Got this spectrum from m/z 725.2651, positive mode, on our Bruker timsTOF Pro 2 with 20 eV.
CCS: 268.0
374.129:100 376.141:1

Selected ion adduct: [2M+Na]+. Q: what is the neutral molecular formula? C20H18FN3O2.
